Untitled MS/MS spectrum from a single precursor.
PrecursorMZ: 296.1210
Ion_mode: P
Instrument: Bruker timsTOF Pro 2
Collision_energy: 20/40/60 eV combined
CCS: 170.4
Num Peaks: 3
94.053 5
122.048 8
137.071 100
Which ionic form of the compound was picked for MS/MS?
[M+H]+
Elemental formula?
C14H15F2N3O2
Structure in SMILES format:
c1(NC(=O)c2cc(C(C)C)[nH]n2)cc(F)c(OC)c(F)c1
